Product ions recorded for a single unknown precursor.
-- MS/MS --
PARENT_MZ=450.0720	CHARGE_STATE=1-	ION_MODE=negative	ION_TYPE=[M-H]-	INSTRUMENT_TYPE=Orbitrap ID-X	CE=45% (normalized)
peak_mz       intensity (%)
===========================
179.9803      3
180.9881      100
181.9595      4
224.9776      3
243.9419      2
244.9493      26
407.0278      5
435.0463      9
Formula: C20H22ClN3O3S2
Smiles: N(c1ccc(OC)c(N2CCNCC2)c1)S(=O)(=O)c1sc2ccc(Cl)cc2c1C
